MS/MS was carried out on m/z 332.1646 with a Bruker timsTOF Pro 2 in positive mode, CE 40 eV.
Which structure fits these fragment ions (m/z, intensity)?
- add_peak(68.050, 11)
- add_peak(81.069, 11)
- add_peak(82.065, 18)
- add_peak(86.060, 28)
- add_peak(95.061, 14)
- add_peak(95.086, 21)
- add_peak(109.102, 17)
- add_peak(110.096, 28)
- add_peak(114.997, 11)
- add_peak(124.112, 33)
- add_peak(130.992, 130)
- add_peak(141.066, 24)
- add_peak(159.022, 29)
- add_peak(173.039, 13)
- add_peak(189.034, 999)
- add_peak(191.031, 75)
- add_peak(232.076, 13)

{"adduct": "[M+H]+", "neutral_mass": "331.1566", "precursor_ion": "C14H26N3O4S+", "fragments": "130.992 C3H3N2O2S+; 124.112 C8H14N+", "formula": "C14H25N3O4S", "rdbe": "4", "groups": "alcohol; methoxy; sulfonamide; pyrazole", "smiles": "COCCn1cc(S(=O)(=O)N2CCC(O)CC(C)(C)C2)cn1"}
